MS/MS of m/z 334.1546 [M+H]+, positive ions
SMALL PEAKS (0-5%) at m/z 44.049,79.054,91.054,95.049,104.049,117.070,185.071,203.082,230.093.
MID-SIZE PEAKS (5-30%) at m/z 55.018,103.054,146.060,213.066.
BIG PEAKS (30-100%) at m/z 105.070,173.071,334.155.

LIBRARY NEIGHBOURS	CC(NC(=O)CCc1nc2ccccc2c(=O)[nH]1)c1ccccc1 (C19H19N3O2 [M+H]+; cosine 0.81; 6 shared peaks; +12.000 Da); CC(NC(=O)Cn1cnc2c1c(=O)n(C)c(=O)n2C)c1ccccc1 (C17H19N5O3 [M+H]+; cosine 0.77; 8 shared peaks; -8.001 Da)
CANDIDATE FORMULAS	C12H23N5O4S (+0.7 ppm), C20H19N3O2 (-1.2 ppm), C9H21F2N5O6 (+4.0 ppm); 23 CHNOPSFCl formulas within 5 ppm
FORMULA	C20H19N3O2
DIAGNOSTIC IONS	91.054 = benzyl/tropylium
SMILES	CC(NC(=O)Cn1cnc(-c2ccccc2)cc1=O)c1ccccc1
INSTRUMENT	Orbitrap ID-X
COLLISION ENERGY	merged NCE 20/45/60
